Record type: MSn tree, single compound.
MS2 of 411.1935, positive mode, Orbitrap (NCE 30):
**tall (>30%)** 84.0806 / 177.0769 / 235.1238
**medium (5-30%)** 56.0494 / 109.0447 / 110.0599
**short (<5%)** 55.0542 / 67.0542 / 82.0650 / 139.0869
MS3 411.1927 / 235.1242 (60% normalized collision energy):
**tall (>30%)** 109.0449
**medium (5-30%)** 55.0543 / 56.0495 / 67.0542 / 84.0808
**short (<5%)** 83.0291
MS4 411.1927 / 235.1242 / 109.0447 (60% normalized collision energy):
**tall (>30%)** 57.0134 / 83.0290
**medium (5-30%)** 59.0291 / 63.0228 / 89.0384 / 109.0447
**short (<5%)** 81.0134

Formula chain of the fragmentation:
C21H24FN6O2+, minus C8H8N4O gives C13H16FN2O+, minus C6H10N2O gives C7H6F+
What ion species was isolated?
[M+H]+
Based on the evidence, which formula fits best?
C21H23FN6O2
Suggested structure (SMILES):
Cn1cc(-c2cnc(OC3CCN(C(=O)NCc4ccc(F)cc4)CC3)nc2)cn1
